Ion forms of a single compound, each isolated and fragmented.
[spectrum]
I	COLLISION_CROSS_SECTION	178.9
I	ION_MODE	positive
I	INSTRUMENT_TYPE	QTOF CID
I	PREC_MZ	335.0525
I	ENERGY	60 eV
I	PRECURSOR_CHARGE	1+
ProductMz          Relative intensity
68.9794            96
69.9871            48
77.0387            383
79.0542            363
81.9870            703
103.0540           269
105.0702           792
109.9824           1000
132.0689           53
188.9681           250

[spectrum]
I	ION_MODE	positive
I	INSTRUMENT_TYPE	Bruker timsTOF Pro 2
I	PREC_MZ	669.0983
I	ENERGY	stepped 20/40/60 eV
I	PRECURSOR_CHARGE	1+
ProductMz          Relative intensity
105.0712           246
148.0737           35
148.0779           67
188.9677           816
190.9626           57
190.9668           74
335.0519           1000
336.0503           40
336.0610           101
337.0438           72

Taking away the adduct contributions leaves 334.0452 from 335.0525 as [M+H]+, 334.0455 from 669.0983 as [2M+H]+.
1. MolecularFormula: C15H14N2O3S2
2. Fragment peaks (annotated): from the [M+H]+ precursor, 105.0702 C8H9+; 103.0540 C8H7+; 81.9870 C4H2S+; 79.0542 C6H7+; 77.0387 C6H5+
3. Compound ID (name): 5-(5-methanesulfonylthiophen-3-yl)-3-[(3-methylphenyl)methyl]-1,2,4-oxadiazole
4. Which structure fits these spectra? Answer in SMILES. Cc1cccc(Cc2noc(-c3csc(S(C)(=O)=O)c3)n2)c1
